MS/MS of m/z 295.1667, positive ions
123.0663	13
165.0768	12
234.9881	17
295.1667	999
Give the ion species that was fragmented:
[M+H]+
Suggest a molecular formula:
C16H18N6
Present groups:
benzene ring, pyrimidine
Proposed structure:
CC(C)c1ccc2ncnc(NCc3nccc(N)n3)c2c1
Instrument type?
Orbitrap ID-X
CE:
NCE 20%
